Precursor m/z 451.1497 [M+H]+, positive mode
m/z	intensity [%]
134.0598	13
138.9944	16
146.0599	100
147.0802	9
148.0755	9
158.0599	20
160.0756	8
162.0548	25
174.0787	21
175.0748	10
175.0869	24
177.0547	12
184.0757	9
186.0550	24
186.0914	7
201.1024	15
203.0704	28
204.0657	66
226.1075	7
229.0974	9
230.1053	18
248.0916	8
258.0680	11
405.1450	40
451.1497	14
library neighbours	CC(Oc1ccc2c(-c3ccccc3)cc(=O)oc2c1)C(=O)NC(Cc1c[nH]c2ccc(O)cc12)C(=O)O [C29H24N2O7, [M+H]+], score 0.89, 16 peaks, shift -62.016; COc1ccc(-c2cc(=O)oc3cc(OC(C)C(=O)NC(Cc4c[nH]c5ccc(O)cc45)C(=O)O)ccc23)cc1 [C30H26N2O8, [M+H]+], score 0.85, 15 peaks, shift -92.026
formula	C24H22N2O7
fragments	405.1450 C23H21N2O5+; 204.0657 C11H10NO3+; 146.0599 C9H8NO+
class	Indoles and derivatives / Tryptamines and derivatives
name	5-hydroxy-N-{2-[(4-methyl-2-oxo-2H-chromen-7-yl)oxy]propanoyl}tryptophan
smiles	Cc1cc(=O)oc2cc(OC(C)C(=O)NC(Cc3c[nH]c4ccc(O)cc34)C(=O)O)ccc12
instrument	Orbitrap ID-X
collision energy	stepped or merged NCE 20/30/60
